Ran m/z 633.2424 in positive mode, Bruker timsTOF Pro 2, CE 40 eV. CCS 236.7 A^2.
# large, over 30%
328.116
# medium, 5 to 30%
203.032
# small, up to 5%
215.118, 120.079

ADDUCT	[2M+Na]+
NEUTRAL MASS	305.1263
FORMULA	C16H19NO5
SMILES	O=C(NC1(C(=O)O)CCCCC1)C1COc2ccccc2O1
